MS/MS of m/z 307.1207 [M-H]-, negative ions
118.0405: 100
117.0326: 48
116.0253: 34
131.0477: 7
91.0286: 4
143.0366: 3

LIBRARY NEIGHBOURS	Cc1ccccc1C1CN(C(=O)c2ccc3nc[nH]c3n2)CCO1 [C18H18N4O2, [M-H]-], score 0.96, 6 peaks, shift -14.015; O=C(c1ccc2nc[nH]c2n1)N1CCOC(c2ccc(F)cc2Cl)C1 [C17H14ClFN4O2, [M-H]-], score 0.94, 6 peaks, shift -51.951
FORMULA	C17H16N4O2
PRECURSOR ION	C17H15N4O2-
FRAGMENTS	143.0366 C7H3N4-; 118.0405 C6H4N3-; 117.0326 C8H5O-; 116.0253 C6H2N3-
SMILES	O=C(c1ccc2nc[nH]c2n1)N1CCOC(c2ccccc2)C1
INSTRUMENT	Bruker timsTOF Pro 2
COLLISION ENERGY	60 eV
CCS	172.3
